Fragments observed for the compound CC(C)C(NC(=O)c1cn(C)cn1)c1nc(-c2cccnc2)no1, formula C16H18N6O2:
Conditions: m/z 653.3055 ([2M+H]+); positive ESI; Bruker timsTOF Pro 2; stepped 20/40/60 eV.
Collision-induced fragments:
109.041 = 20%; 180.116 = 10%; 309.145 = 2%; 327.157 = 100%
CCS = 233.2
